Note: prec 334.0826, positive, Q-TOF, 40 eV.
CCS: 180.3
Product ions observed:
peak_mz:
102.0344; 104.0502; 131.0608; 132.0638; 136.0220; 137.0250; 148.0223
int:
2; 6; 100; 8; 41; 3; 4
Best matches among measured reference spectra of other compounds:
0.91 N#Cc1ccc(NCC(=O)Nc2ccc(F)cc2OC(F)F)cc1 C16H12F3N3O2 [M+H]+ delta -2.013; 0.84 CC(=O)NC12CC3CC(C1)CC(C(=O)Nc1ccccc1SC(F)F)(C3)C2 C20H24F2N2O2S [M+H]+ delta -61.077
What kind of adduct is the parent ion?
[M+H]+
Possible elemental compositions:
C12H16ClF4NO3 (-0.5 ppm), C16H13F2N3OS (+1.8 ppm), C18H11F4NO (-7.1 ppm); 80 CHNOPSFCl formulas within 10 ppm
What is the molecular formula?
C16H13F2N3OS
What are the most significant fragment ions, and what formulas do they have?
136.0220 C7H6NS+; 131.0608 C8H7N2+
What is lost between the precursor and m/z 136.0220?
C9H8F2N2O
Give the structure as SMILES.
N#Cc1cccc(NCC(=O)Nc2ccccc2SC(F)F)c1
